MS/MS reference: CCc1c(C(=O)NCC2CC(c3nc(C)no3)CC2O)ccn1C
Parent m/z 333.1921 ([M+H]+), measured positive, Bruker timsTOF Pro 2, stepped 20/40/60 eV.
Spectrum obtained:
93.058 (8, C6H7N+), 108.081 (6, C7H10N+), 121.053 (6), 136.077 (100, C8H10NO+)
CCS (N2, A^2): 187.5
